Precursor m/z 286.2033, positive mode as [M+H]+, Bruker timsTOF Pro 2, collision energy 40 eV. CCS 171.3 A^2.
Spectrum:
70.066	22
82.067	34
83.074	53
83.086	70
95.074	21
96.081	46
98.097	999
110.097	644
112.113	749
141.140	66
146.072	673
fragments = 146.072 C8H8N3+; 112.113 C7H14N+; 110.097 C7H12N+; 98.097 C6H12N+; 83.086 C6H11+
formula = C16H23N5
smiles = CC1CCNCCC1NCc1nncn1-c1ccccc1
